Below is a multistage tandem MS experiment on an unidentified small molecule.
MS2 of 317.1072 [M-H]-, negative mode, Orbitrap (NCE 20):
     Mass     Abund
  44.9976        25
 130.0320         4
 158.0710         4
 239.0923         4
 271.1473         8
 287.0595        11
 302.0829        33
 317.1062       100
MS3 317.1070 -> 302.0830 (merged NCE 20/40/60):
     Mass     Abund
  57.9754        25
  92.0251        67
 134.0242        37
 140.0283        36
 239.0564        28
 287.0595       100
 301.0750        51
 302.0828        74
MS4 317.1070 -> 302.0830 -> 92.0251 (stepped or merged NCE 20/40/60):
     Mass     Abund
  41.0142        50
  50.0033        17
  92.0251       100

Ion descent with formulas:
C15H17N4O2S- -(CH3)-> C14H14N4O2S-
FORMULA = C15H18N4O2S
SMILES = n1c(SC)ncc(C)c1Nc1cc(NC(C)=O)ccc1OC
